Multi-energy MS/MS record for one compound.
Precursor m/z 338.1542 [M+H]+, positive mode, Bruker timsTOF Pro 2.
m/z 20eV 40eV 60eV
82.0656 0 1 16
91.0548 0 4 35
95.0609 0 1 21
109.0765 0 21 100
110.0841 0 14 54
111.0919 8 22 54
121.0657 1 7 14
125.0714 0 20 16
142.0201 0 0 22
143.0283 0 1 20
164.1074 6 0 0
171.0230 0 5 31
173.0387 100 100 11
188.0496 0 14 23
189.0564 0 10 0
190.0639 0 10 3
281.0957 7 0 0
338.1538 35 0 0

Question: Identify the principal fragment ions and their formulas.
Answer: 143.0283 C5H7N2OS+, 142.0201 C5H6N2OS+, 121.0657 C8H9O+, 111.0919 C6H11N2+, 110.0841 C6H10N2+, 109.0765 C6H9N2+, 95.0609 C5H7N2+, 91.0548 C7H7+
Question: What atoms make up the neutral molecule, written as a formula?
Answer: C16H23N3O3S
Question: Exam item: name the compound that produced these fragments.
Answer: 1,3,5-trimethyl-N-[1-(4-methylphenoxy)propan-2-yl]-1H-pyrazole-4-sulfonamide
Question: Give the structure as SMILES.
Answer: Cc1ccc(OCC(C)NS(=O)(=O)c2c(C)nn(C)c2C)cc1
